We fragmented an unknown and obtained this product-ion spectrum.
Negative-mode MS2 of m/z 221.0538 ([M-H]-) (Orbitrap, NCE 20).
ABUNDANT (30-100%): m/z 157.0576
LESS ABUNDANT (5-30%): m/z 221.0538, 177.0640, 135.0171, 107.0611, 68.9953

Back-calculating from [M-H]-, 221.0538 + 1.0073 yields a neutral mass of 222.0611 Da.
Accurate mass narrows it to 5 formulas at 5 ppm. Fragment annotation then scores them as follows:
C13H12ClF -0.4 ppm, 0%
C6H14N4OS2 +0.8 ppm, 5%
C8H9F3N2O2 -2.4 ppm, 100%
C11H8F2N2O +2.7 ppm, 80%
For C8H9F3N2O2, m/z 177.0640 corresponds to C7H8F3N2-; C11H8F2N2O offers no such fragment.
Of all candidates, C8H9F3N2O2 explains the product ions best (-2.4 ppm, RDBE 4).
Assign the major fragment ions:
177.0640 C7H8F3N2-, loss of carbon dioxide (CO2)
157.0576 C7H7F2N2-, loss of CHFO2
135.0171 C4H2F3N2-, loss of C4H6O2
107.0611 C6H7N2-, loss of C2HF3O2
68.9953 CF3-, loss of C7H8N2O2
Rough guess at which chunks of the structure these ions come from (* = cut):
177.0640 *C(CC)n1ccc(C(F)(F)F)n1
135.0171 *n1ccc(C(F)(F)F)n1
107.0611 *c1ccn(C(*)CC)n1
68.9953 *C(F)(F)F
Solution: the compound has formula C8H9F3N2O2 and SMILES CCC(C(=O)O)n1ccc(C(F)(F)F)n1.
